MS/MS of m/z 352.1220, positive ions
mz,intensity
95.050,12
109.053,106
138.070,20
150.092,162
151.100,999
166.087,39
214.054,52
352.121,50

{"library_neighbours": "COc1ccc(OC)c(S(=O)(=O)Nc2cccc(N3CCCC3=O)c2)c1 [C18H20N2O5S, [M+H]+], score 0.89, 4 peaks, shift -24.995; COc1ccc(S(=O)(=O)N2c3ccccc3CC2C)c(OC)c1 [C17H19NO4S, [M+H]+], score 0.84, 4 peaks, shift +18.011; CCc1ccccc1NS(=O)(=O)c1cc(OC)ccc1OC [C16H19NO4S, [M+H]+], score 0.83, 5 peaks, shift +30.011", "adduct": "[M+H]+", "candidate_formulas": "C17H21NO5S (+1.9 ppm), C16H24Cl2FNO2 (-5.9 ppm), C13H25Cl2F2NO3 (-9.2 ppm); 78 CHNOPSFCl formulas within 10 ppm", "formula": "C17H21NO5S", "precursor_ion": "C17H22NO5S+", "smiles": "CCCOc1ccccc1NS(=O)(=O)c1cc(OC)ccc1OC", "instrument": "Bruker timsTOF Pro 2", "collision_energy": "20 eV", "ccs": "180.6"}
